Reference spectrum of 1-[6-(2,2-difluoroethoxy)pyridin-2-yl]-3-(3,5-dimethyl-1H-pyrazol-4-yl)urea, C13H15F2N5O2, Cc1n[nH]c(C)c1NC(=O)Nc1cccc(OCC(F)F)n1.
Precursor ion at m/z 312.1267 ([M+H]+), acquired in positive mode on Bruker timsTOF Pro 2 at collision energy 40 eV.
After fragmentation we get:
abundant (> 30 %): 110.0479; 138.0668; 175.0684 [C7H9F2N2O+]
less abundant (5–30 %): 93.0452 [C5H5N2+]; 95.0607 [C5H7N2+]
low abundance (≤ 5 %): 82.0532 [C4H6N2+]; 96.0681; 121.0400 [C6H5N2O+]; 123.0436
Ion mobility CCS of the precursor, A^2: 168.8
